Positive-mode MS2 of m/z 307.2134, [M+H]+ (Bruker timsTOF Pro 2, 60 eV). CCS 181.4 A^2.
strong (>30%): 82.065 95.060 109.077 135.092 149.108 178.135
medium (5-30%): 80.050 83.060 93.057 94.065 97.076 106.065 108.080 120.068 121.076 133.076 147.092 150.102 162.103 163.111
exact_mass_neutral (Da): 306.2056
Looking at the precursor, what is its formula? C16H27N4O2+
What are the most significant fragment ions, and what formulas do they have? 178.135 C10H16N3+; 149.108 C9H13N2+; 135.092 C8H11N2+; 133.076 C8H9N2+; 109.077 C6H9N2+; 95.060 C5H7N2+; 94.065 C6H8N+; 82.065 C5H8N+
What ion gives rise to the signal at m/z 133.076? C8H9N2+
What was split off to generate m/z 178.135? C6H11NO2
Assigned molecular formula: C16H26N4O2
rdbe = 6
Key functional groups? amide; tertiary amine; piperidine; pyrazole
What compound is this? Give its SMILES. Cc1cc(C2CCCN(CC(=O)NC3CCOCC3)C2)n[nH]1
What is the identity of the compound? 2-[3-(5-methyl-1H-pyrazol-3-yl)piperidin-1-yl]-N-(oxan-4-yl)acetamide
